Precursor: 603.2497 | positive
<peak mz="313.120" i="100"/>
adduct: [2M+Na]+
neutral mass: 290.1300
formula: C12H22N2O4S
instrument: Bruker timsTOF Pro 2
collision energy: 20 eV
ccs: 231.5
